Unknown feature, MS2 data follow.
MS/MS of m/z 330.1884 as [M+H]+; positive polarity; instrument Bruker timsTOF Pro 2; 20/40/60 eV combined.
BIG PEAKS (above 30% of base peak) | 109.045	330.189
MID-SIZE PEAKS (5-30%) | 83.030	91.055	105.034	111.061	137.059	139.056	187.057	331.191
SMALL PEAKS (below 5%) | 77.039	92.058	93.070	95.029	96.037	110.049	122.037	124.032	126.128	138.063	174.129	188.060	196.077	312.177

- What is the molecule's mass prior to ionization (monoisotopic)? 329.1803
- What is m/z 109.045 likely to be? C7H6F+
- Formula: C17H25F2NO3
- Putative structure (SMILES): COc1cccc(CN2CCC(O)CC(C)(C)C2)c1OC(F)F
- What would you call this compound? 1-{[2-(difluoromethoxy)-3-methoxyphenyl]methyl}-6,6-dimethylazepan-4-ol
